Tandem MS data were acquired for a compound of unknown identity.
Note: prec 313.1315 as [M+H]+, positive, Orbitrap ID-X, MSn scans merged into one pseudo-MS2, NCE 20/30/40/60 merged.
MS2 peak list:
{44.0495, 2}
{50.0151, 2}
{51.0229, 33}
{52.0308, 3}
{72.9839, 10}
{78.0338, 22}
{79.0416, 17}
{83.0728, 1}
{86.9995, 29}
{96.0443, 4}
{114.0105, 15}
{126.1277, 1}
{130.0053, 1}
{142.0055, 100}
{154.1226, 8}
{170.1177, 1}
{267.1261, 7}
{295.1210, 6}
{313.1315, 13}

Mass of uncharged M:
312.1241
Formula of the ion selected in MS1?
C15H22ClN2O3+
Fragment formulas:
295.1210 C15H20ClN2O2+, 267.1261 C14H20ClN2O+, 154.1226 C9H16NO+, 142.0055 C6H5ClNO+, 114.0105 C5H5ClN+, 79.0416 C5H5N+, 78.0338 C5H4N+, 51.0229 C4H3+
Peak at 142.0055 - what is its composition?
C6H5ClNO+
Formula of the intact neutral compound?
C15H21ClN2O3
Unsaturation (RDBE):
6
Present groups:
carboxylic acid, amide, piperidine, aryl chloride
Top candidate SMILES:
Cn1cc(Cl)cc1C(=O)N1CCCC(C(C)(C)C(=O)O)C1
